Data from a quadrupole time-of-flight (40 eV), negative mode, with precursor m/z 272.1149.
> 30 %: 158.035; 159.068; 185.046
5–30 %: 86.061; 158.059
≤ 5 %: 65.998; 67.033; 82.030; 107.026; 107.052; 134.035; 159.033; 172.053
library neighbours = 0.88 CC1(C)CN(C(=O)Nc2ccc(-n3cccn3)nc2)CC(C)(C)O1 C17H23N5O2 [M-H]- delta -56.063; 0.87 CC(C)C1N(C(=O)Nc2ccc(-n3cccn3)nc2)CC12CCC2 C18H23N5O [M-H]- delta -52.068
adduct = [M-H]-
candidate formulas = C9H20FNO7 (-0.7 ppm), C13H15N5O2 (-1.5 ppm), C8H15F4N5O (+3.3 ppm), C11H14F3N5 (+7.5 ppm), C12H20ClN3O2 (-8.2 ppm); 18 CHNOPSFCl formulas within 10 ppm
formula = C13H15N5O2
fragments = 185.046 C9H5N4O-, 159.068 C8H7N4-, 158.035 C8H4N3O-, 86.061 C4H8NO-
groups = urea; pyridine; morpholine; pyrazole
smiles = O=C(Nc1ccc(-n2cccn2)nc1)N1CCOCC1
